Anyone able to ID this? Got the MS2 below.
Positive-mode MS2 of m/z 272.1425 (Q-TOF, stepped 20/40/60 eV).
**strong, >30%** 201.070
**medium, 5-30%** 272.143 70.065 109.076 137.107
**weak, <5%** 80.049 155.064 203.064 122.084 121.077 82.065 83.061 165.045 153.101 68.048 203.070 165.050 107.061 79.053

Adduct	[M+H-NH3]+
Formula	C12H24N4O2S
Smiles	CCc1nn(C)c(CC)c1S(=O)(=O)N(C)C(C)CN
